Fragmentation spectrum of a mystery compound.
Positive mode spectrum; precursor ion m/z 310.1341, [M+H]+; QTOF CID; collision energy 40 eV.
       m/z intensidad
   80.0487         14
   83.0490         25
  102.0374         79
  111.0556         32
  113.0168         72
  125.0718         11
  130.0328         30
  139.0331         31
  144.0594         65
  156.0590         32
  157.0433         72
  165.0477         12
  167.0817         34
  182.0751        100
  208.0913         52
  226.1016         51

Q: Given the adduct [M+H]+, what is the neutral mass? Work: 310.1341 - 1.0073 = 309.1268 Da.
Formula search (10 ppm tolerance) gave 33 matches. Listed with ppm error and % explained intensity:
C10H20FN5O3S -0.9 ppm, 98%
C11H24N3O3PS -2.5 ppm, 91%
C13H19N5O2S +2.8 ppm, 100%
C8H17F2N9S -8.9 ppm, 96%
Scoring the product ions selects C13H19N5O2S (mass error +2.8 ppm, RDBE 7).
Main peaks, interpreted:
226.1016 C10H16N3OS+, loss of C3H4N2O
208.0913 C10H14N3S+, loss of C3H6N2O2
182.0751 C8H12N3S+, loss of C5H8N2O2
167.0817 C8H11N2O2+, loss of C5H9N3S
156.0590 C6H10N3S+, loss of C7H10N2O2
144.0594 C5H10N3S+, loss of C8H10N2O2
139.0331 C6H7N2S+, loss of C7H13N3O2
113.0168 C4H5N2S+, loss of C9H15N3O2
111.0556 C5H7N2O+, loss of C8H13N3OS
Proposed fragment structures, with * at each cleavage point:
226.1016 *C1CCC(CNc2nc(C(C)C)ns2)O1
182.0751 *CC(*)CNc1nc(C(C)C)ns1
167.0817 *CC1CCC(c2nc(C)no2)O1
156.0590 *CNc1nc(C(C)C)ns1
Matched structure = N-{[(2R,5S)-5-(3-methyl-1,2,4-oxadiazol-5-yl)oxolan-2-yl]methyl}-3-(propan-2-yl)-1,2,4-thiadiazol-5-amine, C13H19N5O2S, Cc1noc(C2CCC(CNc3nc(C(C)C)ns3)O2)n1
